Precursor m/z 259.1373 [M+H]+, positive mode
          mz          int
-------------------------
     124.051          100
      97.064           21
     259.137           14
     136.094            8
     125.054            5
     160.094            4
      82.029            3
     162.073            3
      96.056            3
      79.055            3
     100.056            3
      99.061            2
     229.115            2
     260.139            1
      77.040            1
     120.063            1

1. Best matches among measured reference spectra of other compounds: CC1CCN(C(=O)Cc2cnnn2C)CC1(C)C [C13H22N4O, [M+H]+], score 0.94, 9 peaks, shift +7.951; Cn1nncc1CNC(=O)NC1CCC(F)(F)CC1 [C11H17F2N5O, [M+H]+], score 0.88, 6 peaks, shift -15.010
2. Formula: C11H16F2N4O
3. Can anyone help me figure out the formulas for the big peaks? 160.094 C8H12F2N+, 136.094 C6H12F2N+, 124.051 C5H6N3O+, 97.064 C6H9O+
4. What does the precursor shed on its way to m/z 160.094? C3H5N3O
5. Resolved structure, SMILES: Cn1nncc1CC(=O)N1CCC(C(F)F)CC1
6. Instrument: Bruker timsTOF Pro 2
7. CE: 40 eV
8. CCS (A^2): 160.0
